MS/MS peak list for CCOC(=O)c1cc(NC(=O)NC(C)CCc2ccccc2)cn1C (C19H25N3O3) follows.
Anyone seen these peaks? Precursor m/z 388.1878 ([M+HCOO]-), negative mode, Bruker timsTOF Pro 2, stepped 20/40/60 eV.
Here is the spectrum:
ABUNDANT (30-100%):
342.1819 [C19H24N3O3-] / 167.0824 [C8H11N2O2-] / 152.0639 / 152.0574
LESS ABUNDANT (5-30%):
123.0179 / 94.0548 [C5H6N2-] / 94.0529 / 79.0300 [C4H3N2-]
LOW ABUNDANCE (0-5%):
138.0433 [C6H6N2O2-]
